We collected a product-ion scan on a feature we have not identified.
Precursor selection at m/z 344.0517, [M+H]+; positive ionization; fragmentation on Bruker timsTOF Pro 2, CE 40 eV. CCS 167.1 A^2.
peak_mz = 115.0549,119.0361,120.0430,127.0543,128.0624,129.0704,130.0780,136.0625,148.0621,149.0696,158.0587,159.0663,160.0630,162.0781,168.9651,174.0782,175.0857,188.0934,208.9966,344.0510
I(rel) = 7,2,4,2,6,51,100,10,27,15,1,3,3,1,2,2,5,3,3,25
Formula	C15H14BrN5
Groups	aniline nitrogen, benzene ring, pyrrolidine, pyrazole, pyrimidine, aryl bromide
Smiles	Brc1ccccc1C1CCCN1c1ncnc2[nH]ncc12
